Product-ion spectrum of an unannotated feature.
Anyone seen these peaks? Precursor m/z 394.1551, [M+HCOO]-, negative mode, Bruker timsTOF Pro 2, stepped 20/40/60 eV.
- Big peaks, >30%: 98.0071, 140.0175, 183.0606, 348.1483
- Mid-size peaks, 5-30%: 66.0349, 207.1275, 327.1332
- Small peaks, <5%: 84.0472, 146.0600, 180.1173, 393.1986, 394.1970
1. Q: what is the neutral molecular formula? C16H23N5O2S
2. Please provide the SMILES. Cc1csc(C2CN(C(=O)NCC(C)Cn3cccn3)CCO2)n1
